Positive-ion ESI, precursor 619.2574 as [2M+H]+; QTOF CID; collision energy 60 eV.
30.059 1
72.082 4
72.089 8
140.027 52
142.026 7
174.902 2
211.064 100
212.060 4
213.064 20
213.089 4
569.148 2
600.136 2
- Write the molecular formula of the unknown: C15H20ClN3O2
- Best-matching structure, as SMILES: CC(C)C(N)C(=O)NC1CCN(c2ccccc2Cl)C1=O
